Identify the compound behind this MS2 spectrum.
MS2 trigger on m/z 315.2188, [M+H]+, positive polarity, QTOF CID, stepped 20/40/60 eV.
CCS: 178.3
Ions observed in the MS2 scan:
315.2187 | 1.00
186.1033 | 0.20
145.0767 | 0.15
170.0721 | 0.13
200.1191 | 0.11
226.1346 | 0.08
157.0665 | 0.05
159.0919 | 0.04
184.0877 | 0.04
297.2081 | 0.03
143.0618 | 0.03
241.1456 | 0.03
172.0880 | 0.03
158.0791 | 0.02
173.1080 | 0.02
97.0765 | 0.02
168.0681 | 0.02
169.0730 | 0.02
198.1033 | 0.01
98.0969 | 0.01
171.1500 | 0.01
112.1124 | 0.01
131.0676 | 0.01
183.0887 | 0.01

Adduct [M+H]+ -> M = 315.2188 - 1.0073 = 314.2115 Da
Note: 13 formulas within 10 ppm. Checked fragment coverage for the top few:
C18H26N4O +2.7 ppm, 88%
C8H24F2N10O +4.0 ppm, 67%
C11H23FN10 +7.7 ppm, 27%
C18H26N4O explains m/z 171.1500 as C9H19N2O+, a fragment for which C8H24F2N10O has no subformula.
Fragment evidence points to C18H26N4O; deviation +2.7 ppm, 8 rings plus double bonds.
Peak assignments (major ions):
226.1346 C14H16N3+, loss of C4H11NO
200.1191 C12H14N3+, loss of C6H13NO
186.1033 C11H12N3+, loss of C7H15NO
170.0721 C10H8N3+, loss of C8H19NO
145.0767 C9H9N2+, loss of C9H18N2O
Rough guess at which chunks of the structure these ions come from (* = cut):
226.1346 *CCN(CC(*)C)c1ncnc2cccc(C)c12
145.0767 *c1ncnc2cccc(C)c12
This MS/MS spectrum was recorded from C1CN(c2ncnc3cccc(C)c23)CC(C)N1CC(C)(C)O, which has the formula C18H26N4O.
